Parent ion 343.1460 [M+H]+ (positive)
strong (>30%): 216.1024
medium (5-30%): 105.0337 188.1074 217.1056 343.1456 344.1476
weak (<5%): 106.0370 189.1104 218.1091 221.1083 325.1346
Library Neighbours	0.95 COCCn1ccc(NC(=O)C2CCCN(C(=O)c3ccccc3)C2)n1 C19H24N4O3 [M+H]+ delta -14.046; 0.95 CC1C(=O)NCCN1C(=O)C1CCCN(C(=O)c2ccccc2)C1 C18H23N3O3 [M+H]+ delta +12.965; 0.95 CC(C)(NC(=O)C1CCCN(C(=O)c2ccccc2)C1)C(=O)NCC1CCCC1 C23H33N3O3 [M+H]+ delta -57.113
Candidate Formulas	C21H23ClO2 (+0.2 ppm), C19H19FN2O3 (+2.2 ppm), C7H19F5N8S (+4.0 ppm); 66 CHNOPSFCl formulas within 10 ppm
Formula	C19H19FN2O3
Precursor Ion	C19H20FN2O3+
Diagnostic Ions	105.0337 = benzoyl
Smiles	O=C(Nc1ccc(O)cc1F)C1CCCN(C(=O)c2ccccc2)C1
Name	1-benzoyl-N-(2-fluoro-4-hydroxyphenyl)piperidine-3-carboxamide
Instrument	Bruker timsTOF Pro 2
Collision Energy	20 eV
Ccs	181.7
